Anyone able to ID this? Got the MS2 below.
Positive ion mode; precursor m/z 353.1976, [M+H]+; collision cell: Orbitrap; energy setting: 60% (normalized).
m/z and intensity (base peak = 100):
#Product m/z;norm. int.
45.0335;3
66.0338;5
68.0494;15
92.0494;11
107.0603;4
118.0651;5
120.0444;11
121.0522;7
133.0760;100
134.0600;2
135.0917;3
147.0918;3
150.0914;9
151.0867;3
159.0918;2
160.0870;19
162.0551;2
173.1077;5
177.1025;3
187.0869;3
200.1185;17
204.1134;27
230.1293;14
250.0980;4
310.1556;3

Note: [M+H]+ assumed; M = 353.1976 - 1.0073 = 352.1903 Da.
A 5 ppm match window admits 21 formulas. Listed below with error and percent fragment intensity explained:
C20H24N4O2 +1.1 ppm, 100%
C17H25FN4O3 -2.1 ppm, 99%
C15H25ClN8 +3.6 ppm, 86%
Record: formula C20H24N4O2; mass accuracy +1.1 ppm; RDBE 11; chosen by fragment support.
Taking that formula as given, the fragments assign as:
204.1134 C11H14N3O+, loss of C9H11NO
200.1185 C12H14N3+, loss of C8H11NO2
160.0870 C9H10N3+, loss of C11H15NO2
133.0760 C8H9N2+, loss of C12H16N2O2
68.0494 C4H6N+, loss of C16H19N3O2
Note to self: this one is COc1ccccc1N1CCN(C(=O)c2cc(C)nc(C3CC3)n2)CC1, C20H24N4O2.
